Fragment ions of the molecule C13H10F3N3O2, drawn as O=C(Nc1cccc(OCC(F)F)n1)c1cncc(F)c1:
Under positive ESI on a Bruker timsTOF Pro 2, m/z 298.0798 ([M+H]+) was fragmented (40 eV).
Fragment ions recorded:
mass: 93.021; i: 412 | mass: 94.029; i: 626 | mass: 96.025; i: 999 | mass: 98.040; i: 555 | mass: 124.020; i: 737 | mass: 158.042; i: 997 | mass: 201.047; i: 390
Collision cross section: 164.3
